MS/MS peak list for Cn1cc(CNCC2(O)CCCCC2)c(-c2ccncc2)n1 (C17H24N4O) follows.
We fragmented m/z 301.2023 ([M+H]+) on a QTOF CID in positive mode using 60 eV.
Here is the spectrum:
30-100% | 104.0497	117.0579	131.0611	145.0765	156.0563 [C9H6N3+]	157.0636	171.0790	172.0871 [C10H10N3+]
